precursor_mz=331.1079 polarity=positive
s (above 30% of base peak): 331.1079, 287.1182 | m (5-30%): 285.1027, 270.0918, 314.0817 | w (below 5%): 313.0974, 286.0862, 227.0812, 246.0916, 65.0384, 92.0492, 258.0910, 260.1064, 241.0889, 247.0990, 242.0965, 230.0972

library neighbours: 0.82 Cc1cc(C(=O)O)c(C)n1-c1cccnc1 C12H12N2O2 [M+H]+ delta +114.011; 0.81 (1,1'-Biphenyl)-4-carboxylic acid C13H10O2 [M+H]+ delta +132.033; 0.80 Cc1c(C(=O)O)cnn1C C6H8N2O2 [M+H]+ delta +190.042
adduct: [M+H]+
candidate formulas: C20H14N2O3 (+0.5 ppm), C11H20ClFN2O6 (+3.7 ppm), C17H21ClF2S (-4.3 ppm), C10H15FN8O2S (-5.0 ppm); 40 CHNOPSFCl formulas within 5 ppm
formula: C20H14N2O3
class: Organoheterocyclic compounds > Benzopyrans > 1-benzopyrans
groups: carboxylic acid; aniline nitrogen; benzene ring
smiles: o1c2cc(=N)ccc-2c(-c2ccccc2C(=O)O)c2ccc(N)cc12
name: Rhodamine 110
instrument: Orbitrap ID-X
collision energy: 60% (normalized)
